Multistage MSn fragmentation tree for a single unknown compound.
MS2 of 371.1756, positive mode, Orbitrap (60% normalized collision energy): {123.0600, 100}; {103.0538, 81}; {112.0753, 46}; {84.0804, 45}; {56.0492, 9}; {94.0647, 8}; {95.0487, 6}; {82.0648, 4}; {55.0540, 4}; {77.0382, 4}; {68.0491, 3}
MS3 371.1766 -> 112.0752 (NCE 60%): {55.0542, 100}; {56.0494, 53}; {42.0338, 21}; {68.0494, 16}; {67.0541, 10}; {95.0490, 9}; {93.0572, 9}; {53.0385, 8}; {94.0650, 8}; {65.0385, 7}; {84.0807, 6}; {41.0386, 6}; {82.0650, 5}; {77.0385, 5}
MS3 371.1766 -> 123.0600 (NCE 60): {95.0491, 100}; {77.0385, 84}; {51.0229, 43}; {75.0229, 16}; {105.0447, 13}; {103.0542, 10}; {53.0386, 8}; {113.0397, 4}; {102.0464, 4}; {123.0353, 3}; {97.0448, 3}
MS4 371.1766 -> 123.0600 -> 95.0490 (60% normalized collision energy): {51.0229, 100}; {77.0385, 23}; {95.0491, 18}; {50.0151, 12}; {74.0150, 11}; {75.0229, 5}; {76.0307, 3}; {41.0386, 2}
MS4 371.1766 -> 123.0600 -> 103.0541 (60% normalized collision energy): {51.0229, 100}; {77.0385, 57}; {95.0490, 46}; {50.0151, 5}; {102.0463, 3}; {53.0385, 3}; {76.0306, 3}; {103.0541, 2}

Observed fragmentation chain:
C21H24FN2O3+ -(C15H14FNO2)-> C6H10NO+
C21H24FN2O3+ -(C13H16N2O3)-> C8H8F+ -(FH)-> C8H7+
Adduct: [M+H]+
Formula: C21H23FN2O3
Smiles: CC(c1ccccc1F)N1CCC(C(=O)Nc2ccc3c(c2)OCO3)CC1
